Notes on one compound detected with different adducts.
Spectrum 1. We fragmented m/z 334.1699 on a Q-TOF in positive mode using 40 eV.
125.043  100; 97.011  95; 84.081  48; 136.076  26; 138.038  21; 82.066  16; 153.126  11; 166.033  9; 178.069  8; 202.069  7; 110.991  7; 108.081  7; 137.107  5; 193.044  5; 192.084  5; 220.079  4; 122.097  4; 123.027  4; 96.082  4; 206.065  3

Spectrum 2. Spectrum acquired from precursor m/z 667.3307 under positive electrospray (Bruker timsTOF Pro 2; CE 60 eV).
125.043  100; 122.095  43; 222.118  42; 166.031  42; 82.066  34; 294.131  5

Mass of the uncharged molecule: 333.1626 from 334.1699 as [M+H]+; 333.1617 from 667.3307 as [2M+H]+.
Question: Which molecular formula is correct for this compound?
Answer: C16H23N5OS
Question: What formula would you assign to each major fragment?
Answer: from the [2M+H]+ precursor, 166.031 C8H8NOS+, 125.043 C7H9S+, 82.066 C5H8N+
Question: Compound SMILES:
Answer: CCC(NC(=O)c1nnn(C2CCNCC2)c1C)c1cccs1
